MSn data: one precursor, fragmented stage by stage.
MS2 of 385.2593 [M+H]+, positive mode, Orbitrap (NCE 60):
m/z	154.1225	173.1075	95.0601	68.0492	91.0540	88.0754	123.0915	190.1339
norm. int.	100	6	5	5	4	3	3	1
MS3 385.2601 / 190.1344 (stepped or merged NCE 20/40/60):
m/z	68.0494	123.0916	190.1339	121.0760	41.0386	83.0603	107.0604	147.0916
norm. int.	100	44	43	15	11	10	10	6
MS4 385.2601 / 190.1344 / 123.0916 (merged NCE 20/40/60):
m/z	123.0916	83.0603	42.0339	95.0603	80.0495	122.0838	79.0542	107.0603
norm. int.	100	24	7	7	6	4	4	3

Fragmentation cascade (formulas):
C22H33N4O2+, minus C11H17NO2 gives C11H16N3+, minus C4H5N gives C7H11N2+
Proposed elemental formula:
C22H32N4O2
Translate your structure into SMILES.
Cn1nccc1C1=CC2CCC(C1)N2C(=O)CC1(N2CCOCC2)CCCC1
